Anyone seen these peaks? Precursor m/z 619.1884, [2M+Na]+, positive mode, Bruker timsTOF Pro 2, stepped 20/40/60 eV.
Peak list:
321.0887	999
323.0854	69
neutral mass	298.0987
formula	C13H18N2O4S
